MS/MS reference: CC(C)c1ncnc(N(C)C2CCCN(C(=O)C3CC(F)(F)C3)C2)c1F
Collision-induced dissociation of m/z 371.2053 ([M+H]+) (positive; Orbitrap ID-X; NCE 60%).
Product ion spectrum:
Tall, > 30 %: [84.081 [C5H10N+]]
Medium, 5–30 %: [56.049 [C3H6N+]; 99.024 [C5H4FO+]; 138.091 [C8H12NO+]; 154.103 [C9H13FN+]; 155.085; 170.109 [C8H13FN3+]; 182.098 [C10H13FNO+]; 202.104 [C10H14F2NO+]]
Short, ≤ 5 %: [91.036 [C4H5F2+]; 119.030 [C5H5F2O+]; 128.051 [C6H7FNO+]; 154.078 [C7H9FN3+]]
